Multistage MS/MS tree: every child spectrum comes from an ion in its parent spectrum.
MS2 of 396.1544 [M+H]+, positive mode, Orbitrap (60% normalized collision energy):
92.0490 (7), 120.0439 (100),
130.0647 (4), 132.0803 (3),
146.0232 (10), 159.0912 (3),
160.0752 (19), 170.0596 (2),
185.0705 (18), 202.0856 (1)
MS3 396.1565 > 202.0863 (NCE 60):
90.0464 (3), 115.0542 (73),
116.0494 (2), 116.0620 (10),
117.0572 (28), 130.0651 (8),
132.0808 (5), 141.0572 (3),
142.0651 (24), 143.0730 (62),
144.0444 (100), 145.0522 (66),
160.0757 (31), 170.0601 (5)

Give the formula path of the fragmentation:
C21H22N3O5+ -(C9H10N2O3)-> C12H12NO2+
Formula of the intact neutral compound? C21H21N3O5
Likely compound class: Organic acids and derivatives > Carboxylic acids and derivatives
What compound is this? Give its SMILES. COC(=O)c1ccccc1NC(=O)NC(Cc1c[nH]c2ccccc12)C(=O)OC
